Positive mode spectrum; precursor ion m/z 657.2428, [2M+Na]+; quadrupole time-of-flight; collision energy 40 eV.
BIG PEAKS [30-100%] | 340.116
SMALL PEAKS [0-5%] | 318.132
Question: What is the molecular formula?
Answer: C17H19NO5
Question: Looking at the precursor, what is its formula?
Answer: C34H38N2NaO10+
